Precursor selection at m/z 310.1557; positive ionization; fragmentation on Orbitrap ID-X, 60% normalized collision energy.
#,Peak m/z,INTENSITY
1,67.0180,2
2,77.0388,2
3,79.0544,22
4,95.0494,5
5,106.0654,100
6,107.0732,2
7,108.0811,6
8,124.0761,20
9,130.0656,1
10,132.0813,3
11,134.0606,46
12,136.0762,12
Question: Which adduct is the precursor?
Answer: [M+H]+
Question: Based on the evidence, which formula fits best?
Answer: C18H19N3O2
Question: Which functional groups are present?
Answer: amide; benzene ring; pyridine
Question: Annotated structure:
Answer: N1(C(=O)c2ccc(C)nc2C)Cc2ccccc2CC1C(N)=O
